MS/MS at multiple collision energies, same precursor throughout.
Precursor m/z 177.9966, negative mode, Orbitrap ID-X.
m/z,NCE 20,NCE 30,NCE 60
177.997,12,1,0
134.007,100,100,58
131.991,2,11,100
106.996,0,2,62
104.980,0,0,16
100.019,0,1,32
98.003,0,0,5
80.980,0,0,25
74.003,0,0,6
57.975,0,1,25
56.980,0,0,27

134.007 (C7H4NS-) is most intense at low collision energy but is overtaken by 131.991 (C7H2NS-) at high collision energy.
1. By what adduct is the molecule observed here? [M-H]-
2. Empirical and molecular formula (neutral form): C8H5NO2S
3. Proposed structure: O=C(O)c1ccc2cnsc2c1
4. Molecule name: Benzo[d]isothiazole-6-carboxylic acid
